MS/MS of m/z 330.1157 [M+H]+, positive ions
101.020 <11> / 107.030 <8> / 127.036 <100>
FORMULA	C15H17F2NO5
FRAGMENTS	127.036 C7H5F2+
RDBE	7
NAME	3-{N-[(3,4-difluorophenyl)methyl]-1-(1,4-dioxan-2-yl)formamido}propanoic acid
SMILES	C(=O)(C1COCCO1)N(CCC(=O)O)Cc1ccc(F)c(F)c1
INSTRUMENT	Bruker timsTOF Pro 2
COLLISION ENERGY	60 eV
CCS	169.9
